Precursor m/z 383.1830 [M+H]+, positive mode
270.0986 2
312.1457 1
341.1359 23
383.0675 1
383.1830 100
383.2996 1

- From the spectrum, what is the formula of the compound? C19H22N6O3
- Neutral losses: C3H6 (propene) to 341.1359
- Which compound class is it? Phenol ethers
- Report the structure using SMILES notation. CC(Oc1ccc2c(c1)OCCn1cc(-c3ncnn3C(C)C)nc1-2)C(N)=O
- Instrument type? Orbitrap ID-X
- Collision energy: 20% (normalized)
